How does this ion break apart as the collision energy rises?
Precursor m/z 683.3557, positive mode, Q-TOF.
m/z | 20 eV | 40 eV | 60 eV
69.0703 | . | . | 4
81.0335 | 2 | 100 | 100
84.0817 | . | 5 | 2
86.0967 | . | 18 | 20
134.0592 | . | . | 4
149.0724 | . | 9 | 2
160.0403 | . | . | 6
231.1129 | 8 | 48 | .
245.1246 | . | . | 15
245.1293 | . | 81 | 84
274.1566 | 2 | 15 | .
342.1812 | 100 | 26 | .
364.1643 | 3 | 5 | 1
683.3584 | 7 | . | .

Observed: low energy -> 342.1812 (C19H24N3O3+) base peak; high energy -> 81.0335 (C5H5O+) base peak.
ADDUCT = [2M+H]+
FRAGMENTS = 342.1812 C19H24N3O3+; 274.1566 C15H20N3O2+; 245.1293 C14H17N2O2+; 231.1129 C13H15N2O2+; 86.0967 C5H12N+; 81.0335 C5H5O+
FORMULA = C19H23N3O3
SMILES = O=C(NCc1cccc(C(=O)NCc2ccco2)c1)NCC1CCC1
